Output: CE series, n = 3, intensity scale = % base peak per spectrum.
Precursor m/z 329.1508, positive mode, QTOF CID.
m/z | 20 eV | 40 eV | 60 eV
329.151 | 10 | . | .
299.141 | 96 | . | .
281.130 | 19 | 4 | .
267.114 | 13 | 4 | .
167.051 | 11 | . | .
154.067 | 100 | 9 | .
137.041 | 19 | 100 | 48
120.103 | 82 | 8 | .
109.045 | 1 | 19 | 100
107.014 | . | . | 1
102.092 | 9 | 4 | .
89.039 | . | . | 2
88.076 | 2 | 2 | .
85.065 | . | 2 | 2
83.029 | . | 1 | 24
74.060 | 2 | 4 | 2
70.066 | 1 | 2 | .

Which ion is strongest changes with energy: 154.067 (C8H9FNO+) at the low end, 109.045 (C7H6F+) at the high end.
{"adduct": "[M+H]+", "fragments": "299.141 C14H20FN2O4+, 281.130 C14H18FN2O3+, 267.114 C13H16FN2O3+, 167.051 C9H8FO2+, 154.067 C8H9FNO+, 137.041 C8H6FO+, 120.103 C5H14NO2+, 109.045 C7H6F+", "formula": "C15H21FN2O5", "smiles": "COCCC(CO)NC(=O)NCc1cc(F)cc2c1OCOC2"}
